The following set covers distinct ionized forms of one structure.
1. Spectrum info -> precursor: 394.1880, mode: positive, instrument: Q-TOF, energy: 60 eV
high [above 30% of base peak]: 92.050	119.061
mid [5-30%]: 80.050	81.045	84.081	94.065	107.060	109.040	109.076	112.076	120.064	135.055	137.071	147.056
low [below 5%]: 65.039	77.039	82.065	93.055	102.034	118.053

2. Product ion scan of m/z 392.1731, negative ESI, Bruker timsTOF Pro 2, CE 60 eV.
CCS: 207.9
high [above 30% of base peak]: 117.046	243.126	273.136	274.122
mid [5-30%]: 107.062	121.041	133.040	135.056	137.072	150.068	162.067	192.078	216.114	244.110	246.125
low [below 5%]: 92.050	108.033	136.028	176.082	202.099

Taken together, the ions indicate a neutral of 393.1807 from 394.1880 as [M+H]+, 393.1804 from 392.1731 as [M-H]-.
FORMULA	C21H23N5O3
FRAGMENTS	from the [M-H]- precursor, 244.110 C13H14N3O2-; 192.078 C9H10N3O2-; 162.067 C8H8N3O-; 117.046 C7H5N2-; 107.062 C6H7N2-
SMILES	O=C(c1c[nH]nc1C1CCOC1)N1CCC(c2nc(-c3ccccc3)no2)CC1
NAME	1-[3-(oxolan-3-yl)-1H-pyrazole-4-carbonyl]-4-(3-phenyl-1,2,4-oxadiazol-5-yl)piperidine
